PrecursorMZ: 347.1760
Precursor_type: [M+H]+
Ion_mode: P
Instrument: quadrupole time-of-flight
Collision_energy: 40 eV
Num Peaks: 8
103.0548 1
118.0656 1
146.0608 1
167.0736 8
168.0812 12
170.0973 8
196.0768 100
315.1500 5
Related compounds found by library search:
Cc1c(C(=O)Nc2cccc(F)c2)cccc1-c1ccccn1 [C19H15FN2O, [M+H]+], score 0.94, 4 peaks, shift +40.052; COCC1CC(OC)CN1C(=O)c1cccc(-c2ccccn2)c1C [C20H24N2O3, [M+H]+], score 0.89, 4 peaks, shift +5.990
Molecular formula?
C22H22N2O2
The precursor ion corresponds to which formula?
C22H23N2O2+
Main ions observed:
196.0768 C13H10NO+; 168.0812 C12H10N+; 167.0736 C12H9N+
Compute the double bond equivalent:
13
Top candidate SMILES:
COC(C)c1cccc(NC(=O)c2cccc(-c3ccccn3)c2C)c1
